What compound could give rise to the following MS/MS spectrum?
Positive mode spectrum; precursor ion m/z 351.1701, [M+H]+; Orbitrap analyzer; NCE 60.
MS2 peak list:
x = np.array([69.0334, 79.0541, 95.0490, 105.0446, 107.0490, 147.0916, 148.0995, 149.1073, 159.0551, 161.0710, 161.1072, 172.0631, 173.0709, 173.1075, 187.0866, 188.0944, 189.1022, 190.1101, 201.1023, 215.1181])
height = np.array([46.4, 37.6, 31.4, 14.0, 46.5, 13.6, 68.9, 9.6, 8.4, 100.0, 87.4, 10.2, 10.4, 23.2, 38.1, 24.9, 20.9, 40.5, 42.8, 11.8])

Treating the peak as [M+H]+ leaves a neutral of 351.1701 - 1.0073 = 350.1628 Da.
Mass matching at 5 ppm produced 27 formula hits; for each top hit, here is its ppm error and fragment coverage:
C21H22N2O3 -0.6 ppm, 100%
C16H23ClN6O +1.8 ppm, 100%
C15H23N6O2P +2.3 ppm, 100%
C14H22N8OS -2.6 ppm, 100%
C14H19FN8O2 +3.8 ppm, 100%
Tied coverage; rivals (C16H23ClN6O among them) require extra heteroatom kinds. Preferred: C21H22N2O3, -0.6 ppm, RDBE 12.
Can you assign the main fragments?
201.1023 C12H13N2O+, loss of C9H10O2
161.1072 C10H13N2+, loss of C11H10O3
148.0995 C9H12N2+, loss of C12H11O3
107.0490 C7H7O+, loss of C14H16N2O2
69.0334 C4H5O+, loss of C17H18N2O2
Substructures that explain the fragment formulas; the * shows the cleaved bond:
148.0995 *Nc1ccc2c(c1)N(*)CCC2
107.0490 *COc1ccccc1
69.0334 *C(=O)C1CC1
We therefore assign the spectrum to O=C(COc1ccccc1)Nc1ccc2c(c1)N(C(=O)C1CC1)CCC2, a compound of formula C21H22N2O3.
